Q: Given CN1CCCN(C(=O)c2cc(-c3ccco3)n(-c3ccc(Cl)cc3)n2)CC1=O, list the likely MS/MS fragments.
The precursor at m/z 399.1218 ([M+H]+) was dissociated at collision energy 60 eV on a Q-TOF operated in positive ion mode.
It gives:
```
284.059 : 0.10
271.028 : 1.00
270.044 : 0.08
236.059 : 0.09
208.064 : 0.62
180.069 : 0.49
179.061 : 0.90
106.030 : 0.12
```
Ion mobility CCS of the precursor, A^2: 193.1
